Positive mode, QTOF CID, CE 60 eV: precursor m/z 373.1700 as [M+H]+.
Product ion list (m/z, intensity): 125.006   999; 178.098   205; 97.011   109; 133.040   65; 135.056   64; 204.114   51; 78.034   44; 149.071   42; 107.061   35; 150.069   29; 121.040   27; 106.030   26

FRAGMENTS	204.114 C11H14N3O+, 178.098 C9H12N3O+, 149.071 C8H9N2O+, 135.056 C7H7N2O+, 133.040 C7H5N2O+, 125.006 C6H5OS+, 97.011 C5H5S+, 78.034 C5H4N+
FORMULA	C19H24N4O2S
GROUPS	amide; aniline nitrogen; pyridine; piperidine; thiophene
SMILES	CCNC(=O)c1ccc(N2CCC(NC(=O)c3ccc(C)s3)CC2)nc1
